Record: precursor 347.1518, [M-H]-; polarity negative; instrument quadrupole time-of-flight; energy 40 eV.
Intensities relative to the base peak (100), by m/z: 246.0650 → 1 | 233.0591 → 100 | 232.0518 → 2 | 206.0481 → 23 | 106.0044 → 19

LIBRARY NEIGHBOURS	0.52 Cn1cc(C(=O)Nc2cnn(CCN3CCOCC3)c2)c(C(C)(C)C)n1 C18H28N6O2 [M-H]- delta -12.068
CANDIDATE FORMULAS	C20H20N4O2 (+1.3 ppm), C16H28O6S (-4.5 ppm), C14H25ClN4O4 (+7.6 ppm), C11H27F2N4O2PS (+8.7 ppm), C9H26ClFN8OS (-9.2 ppm); 61 CHNOPSFCl formulas within 10 ppm
FORMULA	C20H20N4O2
GROUPS	tertiary amine; nitrile; benzene ring; morpholine
SMILES	c1ccc2cccc(-c3nc(C#N)c(NCCN4CCOCC4)o3)c2c1
